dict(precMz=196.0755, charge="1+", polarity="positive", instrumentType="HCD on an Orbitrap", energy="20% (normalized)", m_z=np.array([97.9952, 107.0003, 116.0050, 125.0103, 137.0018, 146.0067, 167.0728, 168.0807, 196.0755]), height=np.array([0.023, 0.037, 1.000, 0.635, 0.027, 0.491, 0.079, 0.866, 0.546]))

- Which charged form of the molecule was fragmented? [M+H-H2O]+
- What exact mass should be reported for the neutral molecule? 213.0790
- Formula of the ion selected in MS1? C13H10NO+
- Any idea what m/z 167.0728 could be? C12H9N+
- What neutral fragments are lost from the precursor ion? CO (carbon monoxide) to 168.0807
- Best-fit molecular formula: C13H11NO2
- In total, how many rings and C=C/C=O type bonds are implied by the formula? 9
- Assigned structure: O=C(O)C1(c2nccc3ccccc23)CC1
